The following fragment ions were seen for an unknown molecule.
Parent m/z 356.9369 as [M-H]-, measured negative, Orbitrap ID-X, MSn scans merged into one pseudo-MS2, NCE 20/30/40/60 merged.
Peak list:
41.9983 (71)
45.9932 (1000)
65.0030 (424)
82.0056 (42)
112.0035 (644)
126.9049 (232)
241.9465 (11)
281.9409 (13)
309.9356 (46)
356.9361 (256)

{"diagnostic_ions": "126.9049 = iodide, 41.9983 = cyanate", "formula": "C11H7IN2O4", "smiles": "O=C(Nc1ccc(I)cc1)c1ccc([N+](=O)[O-])o1"}
